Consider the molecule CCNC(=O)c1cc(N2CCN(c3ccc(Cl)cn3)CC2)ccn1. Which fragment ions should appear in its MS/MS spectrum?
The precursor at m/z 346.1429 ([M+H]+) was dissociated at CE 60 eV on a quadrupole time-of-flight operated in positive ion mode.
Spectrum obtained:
high: m/z 111.995,119.061,141.022,145.077,146.074,153.022,155.038,181.054
CCS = 189.1
